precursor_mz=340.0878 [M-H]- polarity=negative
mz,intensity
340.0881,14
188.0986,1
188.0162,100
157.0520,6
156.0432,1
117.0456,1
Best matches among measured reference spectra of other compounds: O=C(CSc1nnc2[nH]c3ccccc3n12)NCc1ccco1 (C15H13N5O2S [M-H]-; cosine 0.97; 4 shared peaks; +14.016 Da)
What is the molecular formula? C16H15N5O2S
Product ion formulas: 157.0520 C8H5N4-
Rings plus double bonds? 12
Write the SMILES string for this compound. CC(NC(=O)CSc1nnc2[nH]c3ccccc3n12)c1ccco1
Instrument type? Bruker timsTOF Pro 2
Collision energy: 20/40/60 eV combined
CCS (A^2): 179.2
